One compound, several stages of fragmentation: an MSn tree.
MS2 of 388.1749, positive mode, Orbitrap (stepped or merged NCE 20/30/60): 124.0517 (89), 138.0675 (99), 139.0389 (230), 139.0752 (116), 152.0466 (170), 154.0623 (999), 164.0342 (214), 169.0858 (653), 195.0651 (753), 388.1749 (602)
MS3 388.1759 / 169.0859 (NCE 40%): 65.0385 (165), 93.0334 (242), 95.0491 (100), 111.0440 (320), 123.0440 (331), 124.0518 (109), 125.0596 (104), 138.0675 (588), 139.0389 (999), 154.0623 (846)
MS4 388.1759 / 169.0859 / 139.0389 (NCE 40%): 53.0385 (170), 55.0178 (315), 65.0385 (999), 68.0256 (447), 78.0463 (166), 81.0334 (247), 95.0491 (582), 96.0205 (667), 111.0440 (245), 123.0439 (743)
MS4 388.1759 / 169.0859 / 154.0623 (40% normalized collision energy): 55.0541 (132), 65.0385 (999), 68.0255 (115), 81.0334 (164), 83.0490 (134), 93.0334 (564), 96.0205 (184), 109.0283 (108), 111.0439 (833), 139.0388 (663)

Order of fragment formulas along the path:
C21H26NO6+, minus C12H13NO3 gives C9H13O3+, minus C2H6 gives C7H7O3+
C21H26NO6+, minus C12H13NO3 gives C9H13O3+, minus CH3 gives C8H10O3+
1. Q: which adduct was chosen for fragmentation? [M+H]+
2. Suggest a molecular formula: C21H25NO6
3. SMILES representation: COc1cc(C(=O)Nc2ccc(C(=O)OCC(C)C)cc2)cc(OC)c1OC
